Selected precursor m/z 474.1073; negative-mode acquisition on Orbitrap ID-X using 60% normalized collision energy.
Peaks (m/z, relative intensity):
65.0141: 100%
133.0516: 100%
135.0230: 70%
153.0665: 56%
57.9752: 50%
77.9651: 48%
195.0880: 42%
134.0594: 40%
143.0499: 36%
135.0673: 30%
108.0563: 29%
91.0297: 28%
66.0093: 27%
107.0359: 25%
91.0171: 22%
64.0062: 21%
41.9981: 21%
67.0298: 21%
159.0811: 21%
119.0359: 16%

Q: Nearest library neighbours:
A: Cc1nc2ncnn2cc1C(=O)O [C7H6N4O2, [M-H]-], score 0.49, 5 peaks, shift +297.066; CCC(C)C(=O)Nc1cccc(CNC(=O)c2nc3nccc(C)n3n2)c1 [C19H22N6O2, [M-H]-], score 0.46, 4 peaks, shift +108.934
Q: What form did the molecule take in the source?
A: [M-H]-
Q: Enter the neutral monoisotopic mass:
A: 475.1160
Q: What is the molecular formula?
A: C18H23F2N5O4S2
Q: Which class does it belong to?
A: Aryl thioethers
Q: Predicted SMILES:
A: CC(Nc1cc(NS(=O)(=O)N2CCC2)nc(SCc2cccc(F)c2F)n1)C(O)CO
